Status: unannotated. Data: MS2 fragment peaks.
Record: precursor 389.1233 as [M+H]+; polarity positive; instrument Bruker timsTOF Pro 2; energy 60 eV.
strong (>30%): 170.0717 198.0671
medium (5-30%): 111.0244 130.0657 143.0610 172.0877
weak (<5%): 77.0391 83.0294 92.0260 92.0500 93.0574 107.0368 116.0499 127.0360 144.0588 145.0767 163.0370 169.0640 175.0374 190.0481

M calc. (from [M+H]+): 389.1233 - 1.0073 = 388.1160 Da
There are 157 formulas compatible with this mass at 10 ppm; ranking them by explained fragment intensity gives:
C16H16F4N4O3 +0.4 ppm, 100%
C14H13FN10O3 +1.1 ppm, 100%
C19H15F3N4O2 +3.4 ppm, 100%
Fragment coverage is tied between C19H15F3N4O2 and C16H16F4N4O3; the assignment is C19H15F3N4O2 (+3.4 ppm, RDBE 13).
MS2 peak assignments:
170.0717 C10H8N3+, loss of C9H8F3NO2
92.0500 C6H6N+, loss of C13H10F3N3O2
Correct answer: O=C(Nc1cccc(OCC(F)(F)F)c1)c1ccc(Nc2ncccn2)cc1 with formula C19H15F3N4O2
